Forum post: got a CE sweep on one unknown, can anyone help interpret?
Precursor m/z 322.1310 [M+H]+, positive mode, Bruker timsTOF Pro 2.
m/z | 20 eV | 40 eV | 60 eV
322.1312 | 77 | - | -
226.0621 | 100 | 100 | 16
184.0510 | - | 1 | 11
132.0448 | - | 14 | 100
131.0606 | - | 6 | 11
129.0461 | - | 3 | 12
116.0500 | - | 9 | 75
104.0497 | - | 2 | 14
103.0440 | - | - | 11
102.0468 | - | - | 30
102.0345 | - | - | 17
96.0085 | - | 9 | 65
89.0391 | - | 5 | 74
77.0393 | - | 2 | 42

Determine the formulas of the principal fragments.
226.0621 C12H8N3O2+, 184.0510 C10H6N3O+, 131.0606 C8H7N2+, 129.0461 C8H5N2+, 89.0391 C7H5+, 77.0393 C6H5+
Formula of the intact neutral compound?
C17H15N5O2
Putative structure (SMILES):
Cc1cc(C)n(Cc2cccc(-c3noc(-c4ccon4)n3)c2)n1
